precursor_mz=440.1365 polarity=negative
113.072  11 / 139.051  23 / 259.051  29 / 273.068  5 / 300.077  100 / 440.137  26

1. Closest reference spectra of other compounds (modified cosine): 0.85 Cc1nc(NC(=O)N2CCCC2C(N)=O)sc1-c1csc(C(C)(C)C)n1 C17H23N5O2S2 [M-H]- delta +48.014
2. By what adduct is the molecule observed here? [M-H]-
3. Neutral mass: 441.1446
4. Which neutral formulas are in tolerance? C14H23ClF3N9S (0.0 ppm), C19H22F3N5O2S (-1.9 ppm), C23H23NO8 (+3.2 ppm), C21H26ClF2N3OS (-3.5 ppm); 108 CHNOPSFCl formulas within 5 ppm
5. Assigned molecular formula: C19H22F3N5O2S
6. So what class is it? Amino acids, peptides, and analogues
7. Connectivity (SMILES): n1ccc(-c2sc(NC(=O)N3CCCC3C(N)=O)nc2C)cc1C(C)(C)C(F)(F)F
8. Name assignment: alpelisib
9. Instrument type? Orbitrap ID-X
10. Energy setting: 30% (normalized)
